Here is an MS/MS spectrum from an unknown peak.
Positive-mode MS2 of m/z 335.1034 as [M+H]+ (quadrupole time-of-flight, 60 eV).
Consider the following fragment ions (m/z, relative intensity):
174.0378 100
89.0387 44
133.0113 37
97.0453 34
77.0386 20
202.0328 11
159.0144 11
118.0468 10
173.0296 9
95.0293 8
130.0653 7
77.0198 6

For [M+H]+ the neutral molecule weighs 335.1034 - 1.0073 = 334.0961.
Formula: C17H16F2N2OS, +2.9 ppm, RDBE 10 (one of 89 candidates at 10 ppm).
Product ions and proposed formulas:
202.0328 C11H8NOS+, loss of C6H9F2N
118.0468 C5H6F2N+, loss of C12H11NOS
97.0453 C6H6F+, loss of C11H11FN2OS
89.0387 C7H5+, loss of C10H12F2N2OS
77.0386 C6H5+, loss of C11H12F2N2OS; phenyl
Bond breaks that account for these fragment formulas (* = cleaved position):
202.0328 *C(=O)c1ccc(-c2csc(C)n2)cc1
77.0386 *c1ccc(*)cc1
Here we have 4-(difluoromethylidene)-1-[4-(2-methyl-1,3-thiazol-4-yl)benzoyl]piperidine, C17H16F2N2OS, whose SMILES is Cc1nc(-c2ccc(C(=O)N3CCC(=C(F)F)CC3)cc2)cs1.
